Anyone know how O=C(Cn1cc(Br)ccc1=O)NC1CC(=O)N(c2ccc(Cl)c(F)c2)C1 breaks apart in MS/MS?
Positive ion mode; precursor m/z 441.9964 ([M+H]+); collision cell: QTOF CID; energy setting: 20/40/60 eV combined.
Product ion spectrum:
158.095 62
185.955 999 C6H5BrNO+
213.950 512
214.944 290
222.090 355
CCS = 197.2
